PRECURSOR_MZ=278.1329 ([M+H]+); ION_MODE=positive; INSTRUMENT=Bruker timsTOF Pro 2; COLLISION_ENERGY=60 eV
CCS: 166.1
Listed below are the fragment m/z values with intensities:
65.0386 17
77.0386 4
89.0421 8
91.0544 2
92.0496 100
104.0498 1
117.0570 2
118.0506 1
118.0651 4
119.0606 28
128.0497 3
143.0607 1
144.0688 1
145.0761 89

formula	C14H19N3OS
groups	amide; thioether; benzene ring; imidazole
name	N-[1-(1H-1,3-benzodiazol-2-yl)ethyl]-2-(methylsulfanyl)butanamide
smiles	S(C)C(CC)C(=O)NC(C)c1nc2ccccc2[nH]1
